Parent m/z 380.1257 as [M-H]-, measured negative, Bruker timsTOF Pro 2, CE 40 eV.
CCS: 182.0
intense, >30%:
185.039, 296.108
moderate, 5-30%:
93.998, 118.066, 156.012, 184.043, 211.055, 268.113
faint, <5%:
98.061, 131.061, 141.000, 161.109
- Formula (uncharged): C15H22F3N3O3S
- Substructure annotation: alcohol; tertiary amine; aniline nitrogen; sulfonamide; benzene ring; piperazine; trifluoromethyl
- Annotation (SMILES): CNS(=O)(=O)c1ccccc1N1CCN(CC(O)CC(F)(F)F)CC1
- Compound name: N-methyl-2-[4-(4,4,4-trifluoro-2-hydroxybutyl)piperazin-1-yl]benzene-1-sulfonamide
